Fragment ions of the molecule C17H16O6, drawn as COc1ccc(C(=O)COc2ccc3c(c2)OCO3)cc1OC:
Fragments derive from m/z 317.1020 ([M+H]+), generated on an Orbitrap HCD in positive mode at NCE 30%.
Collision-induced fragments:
180.0780	999
151.0387	185
271.0969	184
165.0544	158
151.0749	147
137.0231	142
179.0704	93
149.0231	50
124.0515	48
138.0669	40
179.0342	34
138.0306	34
261.1143	33
